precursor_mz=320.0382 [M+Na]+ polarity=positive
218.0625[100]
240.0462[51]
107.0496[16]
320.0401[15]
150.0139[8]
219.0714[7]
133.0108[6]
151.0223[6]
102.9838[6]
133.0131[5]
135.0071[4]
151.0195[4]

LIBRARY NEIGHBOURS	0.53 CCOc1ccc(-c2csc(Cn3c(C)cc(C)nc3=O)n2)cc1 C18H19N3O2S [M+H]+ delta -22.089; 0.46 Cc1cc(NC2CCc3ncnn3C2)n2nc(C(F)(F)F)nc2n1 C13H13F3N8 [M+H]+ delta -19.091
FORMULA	C13H15NO3S2
FRAGMENTS	240.0462 C12H11NNaOS+, 219.0714 C12H13NOS+, 218.0625 C12H12NOS+, 102.9838 C3H3O2S+
SMILES	CC(C)(c1nc(-c2ccc(O)cc2)cs1)S(C)(=O)=O
INSTRUMENT	Bruker timsTOF Pro 2
COLLISION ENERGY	stepped 20/40/60 eV
CCS	225.0
